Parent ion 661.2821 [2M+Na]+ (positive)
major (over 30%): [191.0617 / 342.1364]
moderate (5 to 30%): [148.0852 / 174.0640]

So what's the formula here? C15H21N5OS
What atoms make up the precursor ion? C30H42N10NaO2S2+
Peak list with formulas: 342.1364 C15H21N5NaOS+, 191.0617 C8H12N2NaS+, 148.0852 C6H11N3Na+
Resolved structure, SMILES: CC(C)n1ccc(NC(=O)Nc2nc3c(s2)CCC3(C)C)n1
Instrument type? Bruker timsTOF Pro 2
Energy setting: 40 eV
Collision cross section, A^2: 266.6
